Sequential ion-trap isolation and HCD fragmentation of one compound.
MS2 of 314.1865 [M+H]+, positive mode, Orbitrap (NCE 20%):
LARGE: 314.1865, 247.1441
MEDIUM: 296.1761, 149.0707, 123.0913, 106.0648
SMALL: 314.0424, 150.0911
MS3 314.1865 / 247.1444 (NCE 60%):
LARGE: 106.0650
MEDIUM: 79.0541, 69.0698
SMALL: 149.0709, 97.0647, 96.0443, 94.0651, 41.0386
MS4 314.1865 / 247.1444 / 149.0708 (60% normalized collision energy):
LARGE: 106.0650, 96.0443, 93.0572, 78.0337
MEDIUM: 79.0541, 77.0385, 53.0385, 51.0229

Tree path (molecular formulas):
C18H24N3O2+, minus C4H5N gives C14H19N2O2+, minus C6H10O gives C8H9N2O+
Question: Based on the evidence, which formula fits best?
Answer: C18H23N3O2
Question: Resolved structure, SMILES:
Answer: O=C(CC1(n2cccc2)CCOCC1)NCCc1ccccn1
Question: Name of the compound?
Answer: EiM08-39196
